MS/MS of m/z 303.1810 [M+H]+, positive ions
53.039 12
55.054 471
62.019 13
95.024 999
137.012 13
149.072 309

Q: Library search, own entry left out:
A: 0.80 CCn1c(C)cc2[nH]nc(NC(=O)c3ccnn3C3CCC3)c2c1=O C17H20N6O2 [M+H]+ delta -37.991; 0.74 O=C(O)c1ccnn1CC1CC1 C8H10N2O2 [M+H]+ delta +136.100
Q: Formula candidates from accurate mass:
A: C16H30OS2 (-0.3 ppm), C16H22N4O2 (-1.8 ppm), C9H19FN10O (+3.3 ppm), C9H22N10S (-4.1 ppm), C11H25F3N4S (-4.9 ppm); 10 CHNOPSFCl formulas within 5 ppm
Q: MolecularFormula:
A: C16H22N4O2
Q: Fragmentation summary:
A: 149.072 C8H9N2O+, 95.024 C4H3N2O+, 55.054 C4H7+
Q: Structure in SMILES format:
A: O=C(c1cnn(C2CCC2)c1)N1CCCC2C(=O)N(C)CC21
Q: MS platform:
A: Orbitrap ID-X
Q: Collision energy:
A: NCE 60
